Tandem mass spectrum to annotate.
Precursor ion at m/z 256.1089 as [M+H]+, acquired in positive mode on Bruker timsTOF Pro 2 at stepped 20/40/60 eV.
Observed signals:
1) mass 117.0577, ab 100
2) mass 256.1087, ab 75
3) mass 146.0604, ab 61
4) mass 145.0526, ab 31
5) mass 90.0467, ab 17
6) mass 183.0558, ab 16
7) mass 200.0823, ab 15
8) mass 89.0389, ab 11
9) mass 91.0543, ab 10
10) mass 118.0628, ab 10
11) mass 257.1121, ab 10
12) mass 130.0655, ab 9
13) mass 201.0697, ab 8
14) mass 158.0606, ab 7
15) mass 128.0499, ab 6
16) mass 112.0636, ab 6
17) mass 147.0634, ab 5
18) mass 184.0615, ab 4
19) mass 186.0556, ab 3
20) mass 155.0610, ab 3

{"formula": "C14H13N3O2", "smiles": "CCc1nnc(COc2cnc3ccccc3c2)o1"}
